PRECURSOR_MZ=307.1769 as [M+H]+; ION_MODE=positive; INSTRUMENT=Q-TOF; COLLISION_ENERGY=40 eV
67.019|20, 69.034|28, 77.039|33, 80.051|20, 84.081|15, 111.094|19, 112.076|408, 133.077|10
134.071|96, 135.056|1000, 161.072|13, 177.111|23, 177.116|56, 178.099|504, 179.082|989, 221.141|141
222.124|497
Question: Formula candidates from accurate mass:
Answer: C15H22N4O3 (+1.4 ppm), C14H27ClN2O3 (-4.6 ppm), C10H22F4N4O2 (+5.7 ppm); 15 CHNOPSFCl formulas within 10 ppm
Question: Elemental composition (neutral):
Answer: C15H22N4O3
Question: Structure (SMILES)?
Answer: C1(C)(C)C(=O)NCCN1C(=O)c1n[nH]c2c1CC(C)OC2C
